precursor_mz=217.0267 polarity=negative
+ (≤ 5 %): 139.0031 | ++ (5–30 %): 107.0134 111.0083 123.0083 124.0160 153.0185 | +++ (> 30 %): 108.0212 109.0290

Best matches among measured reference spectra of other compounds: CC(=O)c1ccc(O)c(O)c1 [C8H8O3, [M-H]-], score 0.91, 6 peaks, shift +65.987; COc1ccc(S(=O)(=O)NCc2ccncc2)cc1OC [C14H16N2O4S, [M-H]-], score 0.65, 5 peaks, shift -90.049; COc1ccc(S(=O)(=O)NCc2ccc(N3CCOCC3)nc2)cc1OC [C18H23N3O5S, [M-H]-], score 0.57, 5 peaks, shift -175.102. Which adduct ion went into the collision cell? [M+Cl]-. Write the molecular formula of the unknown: C9H10O4. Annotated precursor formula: C9H10ClO4-. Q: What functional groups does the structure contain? ester, phenol, benzene ring. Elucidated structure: CCOC(=O)c1ccc(O)c(O)c1. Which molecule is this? Ethyl 3,4-dihydroxybenzoate. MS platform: Orbitrap ID-X. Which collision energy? NCE 60.
